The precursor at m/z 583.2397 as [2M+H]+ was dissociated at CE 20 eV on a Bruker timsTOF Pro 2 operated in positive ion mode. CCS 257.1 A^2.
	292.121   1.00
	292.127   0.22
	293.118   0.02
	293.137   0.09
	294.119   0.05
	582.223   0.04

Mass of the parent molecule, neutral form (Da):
291.1154
Neutral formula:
C13H17N5OS
